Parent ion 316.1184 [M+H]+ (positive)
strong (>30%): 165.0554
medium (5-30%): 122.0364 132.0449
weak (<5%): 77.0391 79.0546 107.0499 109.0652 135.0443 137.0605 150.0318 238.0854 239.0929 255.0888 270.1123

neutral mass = 315.1107
formula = C17H17NO5
fragments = 165.0554 C9H9O3+, 132.0449 C8H6NO+, 122.0364 C7H6O2+
groups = carboxylic acid; amide; methoxy; benzene ring
smiles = COc1ccc(C(=O)Nc2cccc(CC(=O)O)c2)c(OC)c1
instrument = Bruker timsTOF Pro 2
collision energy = 40 eV
ccs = 173.1
